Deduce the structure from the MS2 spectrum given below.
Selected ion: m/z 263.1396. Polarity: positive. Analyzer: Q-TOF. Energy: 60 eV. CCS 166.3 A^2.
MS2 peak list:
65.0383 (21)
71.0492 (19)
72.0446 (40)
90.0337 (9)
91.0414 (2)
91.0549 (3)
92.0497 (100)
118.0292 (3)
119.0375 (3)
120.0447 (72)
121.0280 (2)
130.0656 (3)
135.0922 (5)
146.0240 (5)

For [M+H]+ the neutral molecule weighs 263.1396 - 1.0073 = 262.1323.
Exam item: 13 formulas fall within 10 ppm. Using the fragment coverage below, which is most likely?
C14H18N2O3 +2.2 ppm, 87%
C8H19N6O2P +6.2 ppm, 61%
C7H15FN8O2 +8.1 ppm, 72%
Given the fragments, C14H18N2O3 is the most plausible formula (+2.2 ppm; RDBE 7).
MS2 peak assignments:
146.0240 C8H4NO2+, loss of C6H15NO
135.0922 C8H11N2+, loss of C6H8O3
120.0447 C7H6NO+, loss of C7H13NO2
119.0375 C7H5NO+, loss of C7H14NO2
92.0497 C6H6N+, loss of C8H13NO3
90.0337 C6H4N+, loss of C8H15NO3
72.0446 C3H6NO+, loss of C11H13NO2
71.0492 C4H7O+, loss of C10H12N2O2
65.0383 C5H5+, loss of C9H14N2O3
Explained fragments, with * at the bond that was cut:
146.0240 *C(=O)Nc1ccc(C(*)=O)cc1
92.0497 *Nc1ccc(*)cc1
90.0337 *Nc1ccc(*)cc1
72.0446 *C(=O)N(C)C
Correct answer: CN(C)C(=O)c1ccc(NC(=O)C2CCCO2)cc1 with formula C14H18N2O3
